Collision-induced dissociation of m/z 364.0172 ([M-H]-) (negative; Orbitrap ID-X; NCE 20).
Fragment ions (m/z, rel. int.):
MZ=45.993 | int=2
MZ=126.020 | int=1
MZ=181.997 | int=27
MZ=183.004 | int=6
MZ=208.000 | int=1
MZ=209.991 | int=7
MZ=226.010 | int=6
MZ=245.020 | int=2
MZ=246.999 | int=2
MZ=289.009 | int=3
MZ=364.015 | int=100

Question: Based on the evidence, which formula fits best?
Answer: C12H7N5O9
Question: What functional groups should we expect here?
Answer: amide, phenol, nitro, benzene ring, furan
Question: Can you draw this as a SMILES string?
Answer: O=C(NN=Cc1ccc([N+](=O)[O-])o1)c1cc([N+](=O)[O-])cc([N+](=O)[O-])c1O
Question: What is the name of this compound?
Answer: Nifursol
